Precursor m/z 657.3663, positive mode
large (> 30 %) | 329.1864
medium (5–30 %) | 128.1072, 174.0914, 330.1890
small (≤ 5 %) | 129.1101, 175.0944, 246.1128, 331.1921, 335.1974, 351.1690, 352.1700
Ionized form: [2M+H]+. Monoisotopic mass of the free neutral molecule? 328.1787. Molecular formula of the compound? C19H24N2O3. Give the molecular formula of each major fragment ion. 329.1864 C19H25N2O3+, 174.0914 C11H12NO+, 128.1072 C7H14NO+. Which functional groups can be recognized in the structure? amide, lactam, benzene ring, morpholine. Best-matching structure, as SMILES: O=C1CCCN1c1ccc(CC(=O)N2CCOC3CCCC32)cc1. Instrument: Bruker timsTOF Pro 2. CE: 20/40/60 eV combined. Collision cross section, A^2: 255.5.
